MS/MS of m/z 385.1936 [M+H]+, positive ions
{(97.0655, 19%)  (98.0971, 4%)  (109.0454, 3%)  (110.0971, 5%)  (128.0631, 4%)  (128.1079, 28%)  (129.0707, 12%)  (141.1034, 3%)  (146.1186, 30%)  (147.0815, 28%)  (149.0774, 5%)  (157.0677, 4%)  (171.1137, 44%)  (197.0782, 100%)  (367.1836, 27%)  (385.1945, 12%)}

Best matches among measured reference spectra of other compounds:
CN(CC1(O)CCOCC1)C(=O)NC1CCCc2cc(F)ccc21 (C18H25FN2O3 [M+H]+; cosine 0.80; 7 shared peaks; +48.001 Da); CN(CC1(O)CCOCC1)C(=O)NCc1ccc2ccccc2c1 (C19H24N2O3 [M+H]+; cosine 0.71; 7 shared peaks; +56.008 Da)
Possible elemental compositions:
C19H26F2N2O4 (+0.7 ppm), C23H29O3P (+2.3 ppm), C22H25F5 (-3.4 ppm), C22H28ClF3 (+8.2 ppm), C14H25ClN10O (-9.9 ppm); 79 CHNOPSFCl formulas within 10 ppm
Provide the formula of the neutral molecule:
C19H26F2N2O4
Fragment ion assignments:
197.0782 C11H11F2O+; 171.1137 C8H15N2O2+; 146.1186 C7H16NO2+
Ring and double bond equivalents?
7
Structural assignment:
CN(CC1(O)CCOCC1)C(=O)NC1CCCc2cc(OC(F)F)ccc21
Which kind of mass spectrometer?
Bruker timsTOF Pro 2
Energy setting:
stepped 20/40/60 eV
CCS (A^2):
195.2
